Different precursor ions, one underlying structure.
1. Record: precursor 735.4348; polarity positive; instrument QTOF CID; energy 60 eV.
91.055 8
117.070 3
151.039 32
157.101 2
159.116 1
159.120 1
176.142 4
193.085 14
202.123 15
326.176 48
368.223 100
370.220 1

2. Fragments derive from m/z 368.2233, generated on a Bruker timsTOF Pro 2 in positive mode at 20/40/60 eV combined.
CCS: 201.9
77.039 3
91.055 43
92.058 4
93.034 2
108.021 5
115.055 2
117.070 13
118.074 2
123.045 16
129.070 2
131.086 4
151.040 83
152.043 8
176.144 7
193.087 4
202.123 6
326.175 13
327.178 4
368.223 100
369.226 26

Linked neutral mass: 367.2138 from 735.4348 as [2M+H]+; 367.2160 from 368.2233 as [M+H]+
Composition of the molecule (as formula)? C23H29NO3. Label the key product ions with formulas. from the [M+H]+ precursor, 326.175 C20H24NO3+; 151.040 C8H7O3+; 123.045 C7H7O2+; 117.070 C9H9+; 91.055 C7H7+. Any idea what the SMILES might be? COc1cc(C(=O)N2CCC(Cc3ccccc3)CC2)ccc1OC(C)C. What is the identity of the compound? 4-benzyl-1-[3-methoxy-4-(propan-2-yloxy)benzoyl]piperidine.
